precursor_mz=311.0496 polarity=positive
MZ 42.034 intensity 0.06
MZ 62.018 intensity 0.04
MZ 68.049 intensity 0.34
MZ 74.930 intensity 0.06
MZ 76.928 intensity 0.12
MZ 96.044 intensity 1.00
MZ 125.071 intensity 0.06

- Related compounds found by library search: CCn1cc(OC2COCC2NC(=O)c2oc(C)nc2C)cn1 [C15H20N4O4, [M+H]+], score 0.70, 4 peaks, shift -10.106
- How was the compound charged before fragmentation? [M+H]+
- Neutral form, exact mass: 310.0429
- Which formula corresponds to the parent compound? C12H15BrN4O
- What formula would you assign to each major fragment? 125.071 C6H9N2O+, 96.044 C5H6NO+, 68.049 C4H6N+
- Elucidated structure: Cc1cc(CN2CC(Cn3cc(Br)cn3)C2)on1
- Compound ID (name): 5-({3-[(4-bromo-1H-pyrazol-1-yl)methyl]azetidin-1-yl}methyl)-3-methyl-1,2-oxazole
- MS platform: Orbitrap ID-X
- Which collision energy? NCE 60
